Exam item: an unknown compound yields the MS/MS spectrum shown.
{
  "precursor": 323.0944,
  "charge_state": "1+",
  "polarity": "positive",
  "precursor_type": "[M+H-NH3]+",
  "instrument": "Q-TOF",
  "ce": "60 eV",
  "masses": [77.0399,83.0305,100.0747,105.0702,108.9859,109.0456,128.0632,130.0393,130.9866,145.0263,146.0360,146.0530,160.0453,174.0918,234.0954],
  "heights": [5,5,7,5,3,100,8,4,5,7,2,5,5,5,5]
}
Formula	C17H14FN5O2
Smiles	NC(=O)c1cnn2c(C(=O)N3CCC3c3ccccc3F)ccnc12
Name	7-[2-(2-fluorophenyl)azetidine-1-carbonyl]pyrazolo[1,5-a]pyrimidine-3-carboxamide
